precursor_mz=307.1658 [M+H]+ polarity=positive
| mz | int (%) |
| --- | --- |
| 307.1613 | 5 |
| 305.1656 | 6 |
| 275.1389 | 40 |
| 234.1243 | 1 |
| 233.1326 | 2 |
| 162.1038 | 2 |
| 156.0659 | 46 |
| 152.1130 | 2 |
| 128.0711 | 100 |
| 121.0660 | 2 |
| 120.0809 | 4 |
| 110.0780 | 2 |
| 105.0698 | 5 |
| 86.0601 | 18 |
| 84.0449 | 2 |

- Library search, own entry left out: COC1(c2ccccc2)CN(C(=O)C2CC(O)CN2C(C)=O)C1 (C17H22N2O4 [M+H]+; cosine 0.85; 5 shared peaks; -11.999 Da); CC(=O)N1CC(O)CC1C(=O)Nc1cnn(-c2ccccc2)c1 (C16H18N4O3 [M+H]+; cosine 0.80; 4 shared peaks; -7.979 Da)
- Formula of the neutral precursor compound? C16H22N2O4
- Which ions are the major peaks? 275.1389 C15H19N2O3+; 156.0659 C7H10NO3+; 128.0711 C6H10NO2+; 120.0809 C8H10N+; 105.0698 C8H9+; 86.0601 C4H8NO+
- Characteristic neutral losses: CH4O (methanol) to 275.1389
- 2D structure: COCc1ccccc1CNC(=O)C1CC(O)CN1C(C)=O
- Which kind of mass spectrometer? Bruker timsTOF Pro 2
- Collision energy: 20 eV
- Collision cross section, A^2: 167.5
